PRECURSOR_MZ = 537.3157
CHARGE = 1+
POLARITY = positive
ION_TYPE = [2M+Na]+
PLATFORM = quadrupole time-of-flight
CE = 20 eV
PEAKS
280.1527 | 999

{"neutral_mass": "257.1627", "formula": "C13H23NO4", "fragments": "280.1527 C13H23NNaO4+"}
